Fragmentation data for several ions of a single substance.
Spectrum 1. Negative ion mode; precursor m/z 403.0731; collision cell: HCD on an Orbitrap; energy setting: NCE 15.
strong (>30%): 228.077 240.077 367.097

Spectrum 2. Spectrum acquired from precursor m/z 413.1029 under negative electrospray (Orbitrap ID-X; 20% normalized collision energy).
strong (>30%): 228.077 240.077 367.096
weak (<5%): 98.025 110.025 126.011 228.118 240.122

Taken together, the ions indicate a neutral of 368.1037 from 403.0731 as [M+Cl]-, 368.1047 from 413.1029 as [M+HCOO]-.
Formula	C19H17ClN4O2
Fragments	from the [M+Cl]- precursor, 367.097 C19H16ClN4O2-, 240.077 C13H10N3O2-, 228.077 C12H10N3O2-
Smiles	O=C(NCc1nc2ccccc2[nH]1)C1CC(=O)N(c2ccc(Cl)cc2)C1
